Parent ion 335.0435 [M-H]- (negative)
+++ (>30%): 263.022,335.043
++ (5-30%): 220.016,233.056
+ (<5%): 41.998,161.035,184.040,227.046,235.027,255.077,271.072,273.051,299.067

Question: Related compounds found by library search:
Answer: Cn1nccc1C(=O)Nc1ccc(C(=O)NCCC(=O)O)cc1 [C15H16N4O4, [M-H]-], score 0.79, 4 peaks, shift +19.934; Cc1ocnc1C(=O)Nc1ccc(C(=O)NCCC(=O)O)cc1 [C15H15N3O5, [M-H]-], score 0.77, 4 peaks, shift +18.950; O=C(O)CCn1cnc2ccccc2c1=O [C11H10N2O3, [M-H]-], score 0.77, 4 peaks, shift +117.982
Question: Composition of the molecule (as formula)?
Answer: C15H13ClN2O5
Question: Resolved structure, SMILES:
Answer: c1cc(NC(=O)c2ccc(Cl)o2)ccc1C(=O)NCCC(=O)O
Question: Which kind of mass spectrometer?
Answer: Orbitrap ID-X
Question: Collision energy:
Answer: 20% (normalized)
